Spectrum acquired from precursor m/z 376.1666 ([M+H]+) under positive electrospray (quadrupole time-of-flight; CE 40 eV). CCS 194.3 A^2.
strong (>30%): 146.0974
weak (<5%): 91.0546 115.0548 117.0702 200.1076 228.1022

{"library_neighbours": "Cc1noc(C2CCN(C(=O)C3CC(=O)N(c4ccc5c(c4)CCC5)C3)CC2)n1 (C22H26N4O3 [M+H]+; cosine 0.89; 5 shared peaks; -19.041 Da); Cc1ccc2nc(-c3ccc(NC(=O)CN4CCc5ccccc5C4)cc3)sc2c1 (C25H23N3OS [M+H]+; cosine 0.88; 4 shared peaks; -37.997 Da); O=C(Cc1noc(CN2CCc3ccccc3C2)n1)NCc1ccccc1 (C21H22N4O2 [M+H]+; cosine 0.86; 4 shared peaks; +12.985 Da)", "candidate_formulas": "C16H27Cl2N5O (+0.2 ppm), C22H21N3O3 (+2.8 ppm), C13H26N7O2PS (-3.5 ppm), C12H27F2N5O2S2 (+5.1 ppm), C13H24F3N3O6 (-6.4 ppm); 84 CHNOPSFCl formulas within 10 ppm", "formula": "C22H21N3O3", "smiles": "O=C1CN(C(=O)C2CC(=O)N(c3ccc4c(c3)CCC4)C2)c2ccccc2N1"}
